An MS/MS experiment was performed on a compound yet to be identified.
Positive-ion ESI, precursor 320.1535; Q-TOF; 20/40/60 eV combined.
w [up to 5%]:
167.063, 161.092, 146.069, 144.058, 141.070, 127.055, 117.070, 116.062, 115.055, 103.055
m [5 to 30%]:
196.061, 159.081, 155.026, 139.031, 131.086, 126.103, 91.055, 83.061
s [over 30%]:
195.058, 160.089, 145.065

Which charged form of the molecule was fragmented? [M+H]+
Best-matching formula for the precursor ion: C17H23ClN3O+
State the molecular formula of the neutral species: C17H22ClN3O
What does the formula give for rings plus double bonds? 8
Report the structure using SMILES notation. Cc1cc(Cl)c2c(c1)C(NCCn1cc(C)cn1)CCCO2
